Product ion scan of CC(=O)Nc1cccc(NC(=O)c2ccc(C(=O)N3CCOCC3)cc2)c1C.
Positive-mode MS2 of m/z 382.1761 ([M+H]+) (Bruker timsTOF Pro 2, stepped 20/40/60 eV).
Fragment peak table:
mz 104.026 abund 24
mz 207.092 abund 11 C14H11N2+
mz 210.079 abund 17
mz 218.082 abund 33 C12H12NO3+
mz 225.103 abund 18 C14H13N2O+
mz 253.098 abund 43 C15H13N2O2+
mz 254.096 abund 11
mz 267.113 abund 13 C16H15N2O2+
mz 295.108 abund 100 C17H15N2O3+
mz 340.166 abund 56 C19H22N3O3+
mz 364.167 abund 12 C21H22N3O3+
mz 382.177 abund 84 C21H24N3O4+
Ion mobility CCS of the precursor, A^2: 189.0
